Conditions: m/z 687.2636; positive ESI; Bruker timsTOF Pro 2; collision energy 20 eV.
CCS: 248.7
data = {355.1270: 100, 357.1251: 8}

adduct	[2M+Na]+
formula	C15H22F2N2O2S
rdbe	5
